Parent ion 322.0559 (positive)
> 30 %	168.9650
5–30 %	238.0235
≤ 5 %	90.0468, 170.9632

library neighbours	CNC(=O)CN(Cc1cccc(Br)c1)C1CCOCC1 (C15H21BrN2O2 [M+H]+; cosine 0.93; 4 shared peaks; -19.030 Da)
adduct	[M+H]+
neutral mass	321.0477
formula	C14H16BrN3O
fragments	238.0235 C11H13BrN+, 168.9650 C7H6Br+
smiles	c1c(Br)cccc1CN(Cc1nnc(C)o1)C1CC1
instrument	Bruker timsTOF Pro 2
collision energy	40 eV
